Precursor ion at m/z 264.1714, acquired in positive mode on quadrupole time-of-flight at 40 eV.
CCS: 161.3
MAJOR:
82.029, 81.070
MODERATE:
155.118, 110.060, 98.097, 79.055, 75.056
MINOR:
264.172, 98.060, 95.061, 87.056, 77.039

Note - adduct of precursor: [M+H]+. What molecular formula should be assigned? C14H21N3O2. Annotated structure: CCc1nocc1CN(C)C(=O)NC1CC2CC2C1. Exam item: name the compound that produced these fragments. 3-{bicyclo[3.1.0]hexan-3-yl}-1-[(3-ethyl-1,2-oxazol-4-yl)methyl]-1-methylurea.
